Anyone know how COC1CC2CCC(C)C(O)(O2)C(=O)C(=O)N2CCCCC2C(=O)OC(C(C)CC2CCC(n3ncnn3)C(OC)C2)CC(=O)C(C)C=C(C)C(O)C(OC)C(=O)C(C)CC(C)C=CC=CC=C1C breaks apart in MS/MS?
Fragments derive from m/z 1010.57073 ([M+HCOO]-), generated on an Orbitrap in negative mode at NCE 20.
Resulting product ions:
dominant, above 30% of base peak: 261.18509 / 373.22311 / 590.33374
intermediate, 5-30%: 69.02030 [CHN4-] / 147.11699 / 168.06563 / 546.34113 / 964.56439 [C52H78N5O12-]
